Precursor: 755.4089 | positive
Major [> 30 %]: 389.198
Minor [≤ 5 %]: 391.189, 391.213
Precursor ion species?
[2M+Na]+
MolecularFormula:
C18H30N4O2S
MS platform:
Bruker timsTOF Pro 2
Collision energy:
stepped 20/40/60 eV
Collision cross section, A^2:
281.9
